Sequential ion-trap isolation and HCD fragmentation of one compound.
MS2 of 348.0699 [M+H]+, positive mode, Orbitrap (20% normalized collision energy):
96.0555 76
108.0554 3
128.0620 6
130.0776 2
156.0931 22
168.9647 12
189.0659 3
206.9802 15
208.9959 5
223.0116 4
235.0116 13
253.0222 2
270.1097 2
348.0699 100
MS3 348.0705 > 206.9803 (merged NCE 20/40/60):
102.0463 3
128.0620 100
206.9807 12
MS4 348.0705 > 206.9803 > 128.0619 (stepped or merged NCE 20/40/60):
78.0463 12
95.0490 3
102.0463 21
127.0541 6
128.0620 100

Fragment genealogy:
C16H19BrN3O+ -(C6H11N3O)-> C10H8Br+
formula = C16H18BrN3O
smiles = Brc1cccc(C2(CNc3ncccn3)CCOCC2)c1
